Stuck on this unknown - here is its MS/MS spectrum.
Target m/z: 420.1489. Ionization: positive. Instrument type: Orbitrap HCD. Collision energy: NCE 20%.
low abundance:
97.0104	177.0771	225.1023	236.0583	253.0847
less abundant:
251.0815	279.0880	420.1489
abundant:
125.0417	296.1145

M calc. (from [M+H]+): 420.1489 - 1.0073 = 419.1416 Da
Candidates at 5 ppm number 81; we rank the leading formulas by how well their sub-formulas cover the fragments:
C22H21N5O2S +0.1 ppm, 100%
C13H23FN9O2PS -0.2 ppm, 100%
C16H28F3NO4S2 +1.0 ppm, 99%
C14H23ClFN9OS -0.6 ppm, 98%
C18H26FNO7S +0.5 ppm, 97%
Tie-break: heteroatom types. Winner C22H21N5O2S (+0.1 ppm, RDBE 15); runner-up C13H23FN9O2PS needs more element kinds.
The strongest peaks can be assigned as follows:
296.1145 C15H14N5O2+, loss of C7H8S
279.0880 C15H11N4O2+, loss of C7H11NS
125.0417 C7H9S+, loss of C15H13N5O2
ID: C(=O)(NC(CC)c1cccs1)c1nnn(-c2ccccc2OC)c1-c1ccccn1  FORMULA: C22H21N5O2S
